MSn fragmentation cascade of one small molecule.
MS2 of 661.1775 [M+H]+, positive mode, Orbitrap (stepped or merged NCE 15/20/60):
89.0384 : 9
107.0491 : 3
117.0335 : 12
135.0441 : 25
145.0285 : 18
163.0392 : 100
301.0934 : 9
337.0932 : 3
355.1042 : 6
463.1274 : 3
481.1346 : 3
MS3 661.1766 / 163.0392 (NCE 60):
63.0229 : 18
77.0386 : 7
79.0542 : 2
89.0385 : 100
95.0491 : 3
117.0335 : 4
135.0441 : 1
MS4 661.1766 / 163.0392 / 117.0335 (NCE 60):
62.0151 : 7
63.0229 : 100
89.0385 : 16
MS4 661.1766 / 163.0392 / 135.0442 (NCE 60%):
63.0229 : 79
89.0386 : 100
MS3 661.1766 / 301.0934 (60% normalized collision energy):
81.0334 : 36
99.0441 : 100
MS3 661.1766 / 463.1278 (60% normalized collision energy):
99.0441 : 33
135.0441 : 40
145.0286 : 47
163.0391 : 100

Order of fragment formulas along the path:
C31H33O16+, minus C22H26O13 gives C9H7O3+, minus CH2O2 gives C8H5O+
C31H33O16+, minus C22H26O13 gives C9H7O3+, minus CO gives C8H7O2+
C31H33O16+, minus C18H16O8 gives C13H17O8+
1. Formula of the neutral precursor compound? C31H32O16
2. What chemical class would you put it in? Organic acids and derivatives > Carboxylic acids and derivatives > Pentacarboxylic acids and derivatives
3. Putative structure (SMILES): CC(O)(CC(=O)O)CC(=O)OC1C(OC(=O)C=Cc2ccc(O)c(O)c2)CC(O)(C(=O)O)CC1OC(=O)C=Cc1ccc(O)c(O)c1
